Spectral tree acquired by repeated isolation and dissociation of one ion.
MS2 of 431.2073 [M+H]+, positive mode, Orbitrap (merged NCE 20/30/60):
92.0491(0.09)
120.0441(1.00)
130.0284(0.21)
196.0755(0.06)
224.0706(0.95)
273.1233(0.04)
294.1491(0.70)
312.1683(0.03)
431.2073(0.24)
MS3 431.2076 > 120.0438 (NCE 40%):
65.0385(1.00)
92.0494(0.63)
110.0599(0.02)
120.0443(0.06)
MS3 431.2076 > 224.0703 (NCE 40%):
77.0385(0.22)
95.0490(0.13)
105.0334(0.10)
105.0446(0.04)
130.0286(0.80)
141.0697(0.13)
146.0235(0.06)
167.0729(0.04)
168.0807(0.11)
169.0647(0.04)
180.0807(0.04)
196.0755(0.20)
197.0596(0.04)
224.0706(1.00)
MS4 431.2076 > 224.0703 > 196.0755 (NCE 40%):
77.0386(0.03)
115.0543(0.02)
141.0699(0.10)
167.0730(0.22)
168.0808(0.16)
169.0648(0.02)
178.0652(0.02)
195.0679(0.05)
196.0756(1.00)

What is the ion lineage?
C25H27N4O3+ -(C18H21N3O2)-> C7H6NO+
C25H27N4O3+ -(C11H17N3O)-> C14H10NO2+ -(CO)-> C13H10NO+
Provide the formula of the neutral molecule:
C25H26N4O3
Compound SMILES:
n1ccc(C(=O)NN2C(=O)c3ccccc3NC2c2ccc(OCCCCC)cc2)cc1
Proposed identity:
N-(4-oxo-2-[4-(pentyloxy)phenyl]-1,4-dihydro-3(2H)-quinazolinyl)isonicotinamide
